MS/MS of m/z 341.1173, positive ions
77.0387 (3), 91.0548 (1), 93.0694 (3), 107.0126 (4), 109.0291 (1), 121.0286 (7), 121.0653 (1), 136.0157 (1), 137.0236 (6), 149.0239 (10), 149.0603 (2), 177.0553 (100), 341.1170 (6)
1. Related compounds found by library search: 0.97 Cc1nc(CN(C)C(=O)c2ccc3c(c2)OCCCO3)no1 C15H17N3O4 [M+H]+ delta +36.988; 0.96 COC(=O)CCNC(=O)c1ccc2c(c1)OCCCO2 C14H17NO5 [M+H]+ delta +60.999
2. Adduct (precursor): [M+H]+
3. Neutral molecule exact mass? 340.1093
4. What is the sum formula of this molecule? C15H20N2O5S
5. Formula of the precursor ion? C15H21N2O5S+
6. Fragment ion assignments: 177.0553 C10H9O3+; 149.0239 C8H5O3+; 121.0286 C7H5O2+
7. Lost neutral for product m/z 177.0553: C5H12N2O2S
8. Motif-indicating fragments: 77.0387 = phenyl
9. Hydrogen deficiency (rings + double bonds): 7
10. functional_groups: amide, sulfonamide, benzene ring, piperazine
11. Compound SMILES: CS(=O)(=O)N1CCN(C(=O)c2ccc3c(c2)OCCCO3)CC1
12. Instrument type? Bruker timsTOF Pro 2
13. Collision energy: stepped 20/40/60 eV
14. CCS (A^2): 177.0
